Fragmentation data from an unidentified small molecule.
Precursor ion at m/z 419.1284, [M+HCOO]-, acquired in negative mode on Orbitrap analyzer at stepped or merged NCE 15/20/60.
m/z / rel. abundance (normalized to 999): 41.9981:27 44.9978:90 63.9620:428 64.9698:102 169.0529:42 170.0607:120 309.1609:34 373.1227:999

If [M+HCOO]- is correct, the neutral compound is 419.1284 - 44.9982 = 374.1302 Da.
Of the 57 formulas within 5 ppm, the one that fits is C19H22N2O4S (+0.5 ppm, RDBE 10).
Subformula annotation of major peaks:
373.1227 C19H21N2O4S-, loss of formic acid from the adduct (CH2O2)
309.1609 C19H21N2O2-, loss of CH2O4S
170.0607 C11H8NO-, loss of C9H15NO5S
64.9698 HO2S-, loss of C20H22N2O4
63.9620 O2S-, loss of C20H23N2O4
Substructure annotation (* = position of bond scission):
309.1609 *CCC(CC*)CNC(=O)c1cncc(-c2ccc(OC)cc2)c1
170.0607 *Oc1ccc(-c2cncc(*)c2)cc1
Output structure COc1ccc(-c2cncc(C(=O)NCC3CCS(=O)(=O)CC3)c2)cc1, formula C19H22N2O4S.
